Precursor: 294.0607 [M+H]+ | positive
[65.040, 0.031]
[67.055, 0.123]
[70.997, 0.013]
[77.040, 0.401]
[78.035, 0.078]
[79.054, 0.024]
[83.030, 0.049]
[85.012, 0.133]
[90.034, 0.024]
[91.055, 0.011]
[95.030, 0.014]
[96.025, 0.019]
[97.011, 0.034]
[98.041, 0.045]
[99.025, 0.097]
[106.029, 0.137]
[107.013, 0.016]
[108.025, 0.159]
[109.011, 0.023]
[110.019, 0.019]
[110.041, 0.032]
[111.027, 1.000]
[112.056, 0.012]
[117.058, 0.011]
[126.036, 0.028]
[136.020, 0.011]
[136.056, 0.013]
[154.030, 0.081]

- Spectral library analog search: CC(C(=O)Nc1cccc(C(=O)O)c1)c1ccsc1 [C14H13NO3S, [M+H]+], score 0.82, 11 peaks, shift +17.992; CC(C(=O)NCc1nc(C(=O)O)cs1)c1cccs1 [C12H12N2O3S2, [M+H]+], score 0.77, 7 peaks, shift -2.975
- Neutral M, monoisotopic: 293.0522
- Formula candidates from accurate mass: C9H16ClN5S2 (-0.5 ppm), C7H18ClFN3O2PS (+1.5 ppm), C14H12FNO3S (+4.2 ppm), C10H11N7S2 (+5.8 ppm); 50 CHNOPSFCl formulas within 10 ppm
- Write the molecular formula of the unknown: C14H12FNO3S
- Inferred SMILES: c1(C(=O)O)ccc(F)c(NC(=O)C(C)c2ccsc2)c1
- Name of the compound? 4-fluoro-3-[2-(thiophen-3-yl)propanamido]benzoic acid
- Instrument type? Bruker timsTOF Pro 2
- Energy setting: 60 eV
